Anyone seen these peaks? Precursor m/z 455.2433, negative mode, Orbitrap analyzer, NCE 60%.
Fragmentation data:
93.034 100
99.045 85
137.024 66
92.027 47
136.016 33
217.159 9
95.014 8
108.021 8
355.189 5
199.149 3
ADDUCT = [M-H]-
FORMULA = C27H36O6
NP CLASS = Terpenoids / Sesquiterpenoids
SMILES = CC(C)C1(O)CCC2(C)C(OC(=O)C(C)=CC)C=C(C)CC(OC(=O)c3ccc(O)cc3)C21
